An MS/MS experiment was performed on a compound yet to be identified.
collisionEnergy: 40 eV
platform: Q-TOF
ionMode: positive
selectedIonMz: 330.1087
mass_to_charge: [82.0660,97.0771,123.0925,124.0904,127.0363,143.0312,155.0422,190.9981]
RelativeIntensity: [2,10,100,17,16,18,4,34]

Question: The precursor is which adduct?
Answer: [M+H]+
Question: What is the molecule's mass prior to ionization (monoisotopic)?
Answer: 329.1010
Question: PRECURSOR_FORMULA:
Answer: C14H18F2N3O2S+
Question: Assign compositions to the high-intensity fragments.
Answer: 190.9981 C7H5F2O2S+; 127.0363 C7H5F2+; 97.0771 C5H9N2+
Question: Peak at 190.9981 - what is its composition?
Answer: C7H5F2O2S+
Question: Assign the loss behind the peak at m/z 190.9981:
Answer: C7H13N3
Question: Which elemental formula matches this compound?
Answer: C14H17F2N3O2S
Question: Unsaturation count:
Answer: 7
Question: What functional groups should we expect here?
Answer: sulfonamide; benzene ring; pyrazole; aryl fluoride
Question: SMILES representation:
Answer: Cc1cc(S(=O)(=O)NC(C)c2cnn(C)c2C)c(F)cc1F
